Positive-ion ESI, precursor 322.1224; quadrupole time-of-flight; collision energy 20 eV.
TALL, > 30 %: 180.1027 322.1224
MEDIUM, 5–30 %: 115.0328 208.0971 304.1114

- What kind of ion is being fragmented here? [M+H]+
- Mass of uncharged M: 321.1147
- Elemental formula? C15H19N3O3S
- Molecular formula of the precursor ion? C15H20N3O3S+
- Top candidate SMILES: Cc1cnc(NC(=O)C(C)N2C(=O)C3CCCCC3C2=O)s1
